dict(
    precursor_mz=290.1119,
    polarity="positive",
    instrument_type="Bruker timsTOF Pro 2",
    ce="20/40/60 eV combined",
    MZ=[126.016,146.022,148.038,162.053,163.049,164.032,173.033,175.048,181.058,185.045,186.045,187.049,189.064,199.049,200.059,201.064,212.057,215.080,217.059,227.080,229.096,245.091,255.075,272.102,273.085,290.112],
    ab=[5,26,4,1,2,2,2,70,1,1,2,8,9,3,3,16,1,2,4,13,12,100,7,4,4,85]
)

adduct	[M+H]+
neutral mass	289.1038
fragments	245.091 C11H12F3N2O+, 227.080 C11H10F3N2+, 201.064 C9H8F3N2+, 175.048 C7H6F3N2+, 146.022 C6H3F3N+
neutral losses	CH3NO (formamide (or NH3 + CO)) to 245.091
formula	C12H14F3N3O2
groups	amide, alcohol, aniline nitrogen, pyridine, piperidine, trifluoromethyl
smiles	NC(=O)C1(O)CCCN(c2cc(C(F)(F)F)ccn2)C1
